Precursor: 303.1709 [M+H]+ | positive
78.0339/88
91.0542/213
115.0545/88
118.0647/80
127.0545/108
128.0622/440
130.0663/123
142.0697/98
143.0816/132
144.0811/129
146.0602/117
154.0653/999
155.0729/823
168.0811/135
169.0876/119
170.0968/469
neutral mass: 302.1630
candidate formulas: C9H24ClFN6O2 (+1.0 ppm), C17H22N2O3 (+1.9 ppm), C11H23N6O2P (+5.3 ppm); 20 CHNOPSFCl formulas within 10 ppm
formula: C17H22N2O3
fragments: 170.0968 C12H12N+, 155.0729 C11H9N+, 154.0653 C11H8N+, 128.0622 C10H8+, 91.0542 C7H7+
smiles: Cc1ccc(N2CCCC2)c(C(=O)N2CCC(C(=O)O)C2)c1
instrument: Bruker timsTOF Pro 2
collision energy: 60 eV
ccs: 168.5
